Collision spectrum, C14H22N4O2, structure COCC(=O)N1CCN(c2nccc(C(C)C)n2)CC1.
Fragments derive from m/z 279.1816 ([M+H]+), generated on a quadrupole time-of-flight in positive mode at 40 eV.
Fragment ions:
minor, up to 5%: 121.0768 [C7H9N2+]; 123.0797; 147.0796; 160.0877 [C9H10N3+]; 204.1376 | intermediate, 5 to 30%: 82.0652 [C5H8N+]; 96.0808 [C6H10N+]; 116.0711 [C5H10NO2+]; 138.1032 [C7H12N3+]; 148.0878 [C8H10N3+]; 162.1037 [C9H12N3+]; 174.1031 [C10H12N3+]; 175.1106; 176.1183; 177.1172; 188.1191 [C11H14N3+]; 205.1459 [C11H17N4+] | dominant, over 30%: 149.0956; 164.1192 [C9H14N3+]; 190.1351 [C11H16N3+]
Ion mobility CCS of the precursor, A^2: 164.7
